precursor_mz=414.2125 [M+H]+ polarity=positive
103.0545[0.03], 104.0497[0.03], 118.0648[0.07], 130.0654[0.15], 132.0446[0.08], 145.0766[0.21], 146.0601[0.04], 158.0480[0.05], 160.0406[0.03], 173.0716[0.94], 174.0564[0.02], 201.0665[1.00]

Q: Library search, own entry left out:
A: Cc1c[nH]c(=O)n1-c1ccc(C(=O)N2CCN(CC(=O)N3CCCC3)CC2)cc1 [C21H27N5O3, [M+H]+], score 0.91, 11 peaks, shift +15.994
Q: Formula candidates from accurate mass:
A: C21H27N5O4 (-2.6 ppm), C18H36FNO4S2 (-4.2 ppm), C18H30F3NO6 (+6.5 ppm), C17H35NO8S (-7.5 ppm); 81 CHNOPSFCl formulas within 10 ppm
Q: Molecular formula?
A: C21H27N5O4
Q: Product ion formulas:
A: 201.0665 C11H9N2O2+; 173.0716 C10H9N2O+; 146.0601 C9H8NO+; 145.0766 C9H9N2+; 132.0446 C8H6NO+; 130.0654 C9H8N+; 118.0648 C8H8N+; 104.0497 C7H6N+
Q: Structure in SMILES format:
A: C1CN(C(=O)c2ccc(-n3c(C)c[nH]c3=O)cc2)CCN1CC(=O)N1CCOCC1
Q: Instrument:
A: Bruker timsTOF Pro 2
Q: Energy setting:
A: 60 eV
Q: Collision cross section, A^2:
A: 215.9
